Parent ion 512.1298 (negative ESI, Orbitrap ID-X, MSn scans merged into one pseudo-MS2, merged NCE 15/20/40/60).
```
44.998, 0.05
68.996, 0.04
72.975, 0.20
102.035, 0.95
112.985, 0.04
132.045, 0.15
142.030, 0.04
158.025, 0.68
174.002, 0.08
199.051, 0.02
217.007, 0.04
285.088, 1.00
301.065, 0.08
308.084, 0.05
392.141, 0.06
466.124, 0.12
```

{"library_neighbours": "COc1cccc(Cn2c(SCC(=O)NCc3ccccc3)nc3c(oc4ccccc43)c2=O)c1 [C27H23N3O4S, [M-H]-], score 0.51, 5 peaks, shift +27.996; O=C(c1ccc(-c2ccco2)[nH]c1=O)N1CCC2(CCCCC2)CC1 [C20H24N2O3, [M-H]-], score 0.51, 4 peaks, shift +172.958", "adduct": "[M+HCOO]-", "formula": "C24H22FN3O4S", "smiles": "O=C(CSc1nc2c(oc3ccccc32)c(=O)n1CC1CCCO1)NCc1ccc(F)cc1"}
